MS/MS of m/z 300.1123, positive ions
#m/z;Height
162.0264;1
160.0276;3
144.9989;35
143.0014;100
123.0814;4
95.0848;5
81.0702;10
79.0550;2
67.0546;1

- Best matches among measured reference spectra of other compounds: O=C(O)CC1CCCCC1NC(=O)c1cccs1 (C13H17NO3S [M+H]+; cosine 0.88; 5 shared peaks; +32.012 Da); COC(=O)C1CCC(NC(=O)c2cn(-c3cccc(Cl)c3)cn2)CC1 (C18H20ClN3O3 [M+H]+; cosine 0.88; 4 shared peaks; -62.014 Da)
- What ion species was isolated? [M+H]+
- Predicted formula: C13H18ClN3O3
- Rings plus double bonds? 6
- Compound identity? 2-[1-(4-chloro-1-methyl-1H-pyrazole-3-amido)cyclohexyl]acetic acid
- Suggested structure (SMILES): C1CCCC(CC(=O)O)(NC(=O)c2nn(C)cc2Cl)C1
- Which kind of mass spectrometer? Bruker timsTOF Pro 2
- Collision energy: 40 eV
- CCS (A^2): 164.8
